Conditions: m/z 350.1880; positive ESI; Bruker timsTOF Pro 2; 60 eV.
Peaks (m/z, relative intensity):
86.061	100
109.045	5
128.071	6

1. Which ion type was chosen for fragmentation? [M+H]+
2. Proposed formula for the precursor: C18H25FN3O3+
3. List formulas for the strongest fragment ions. 128.071 C6H10NO2+; 109.045 C7H6F+; 86.061 C4H8NO+
4. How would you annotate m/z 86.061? C4H8NO+
5. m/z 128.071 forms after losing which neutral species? C12H15FN2O
6. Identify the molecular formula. C18H24FN3O3
7. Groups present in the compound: amide; tertiary amine; benzene ring; piperazine; morpholine; aryl fluoride
8. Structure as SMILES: O=C(C1COCCN1C(C)=O)N1CCN(Cc2cccc(F)c2)CC1
